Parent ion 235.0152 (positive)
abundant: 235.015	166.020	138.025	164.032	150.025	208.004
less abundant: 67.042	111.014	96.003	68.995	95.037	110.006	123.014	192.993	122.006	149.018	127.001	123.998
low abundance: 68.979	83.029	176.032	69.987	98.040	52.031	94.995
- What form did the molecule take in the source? [M+H]+
- what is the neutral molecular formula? C8H5F3N2OS
- Determine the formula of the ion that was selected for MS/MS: C8H6F3N2OS+
- Major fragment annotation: 166.020 C7H6N2OS+, 150.025 C7H6N2S+, 138.025 C6H6N2S+, 123.014 C6H5NS+, 68.995 CF3+
- Identify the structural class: Organoheterocyclic compounds > Benzothiazoles
- SMILES: Nc1nc2ccc(OC(F)(F)F)cc2s1
- Chemical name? riluzole
- Which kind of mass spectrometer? Orbitrap ID-X, MSn scans merged into one pseudo-MS2
- Which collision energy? stepped or merged NCE 20/40/60
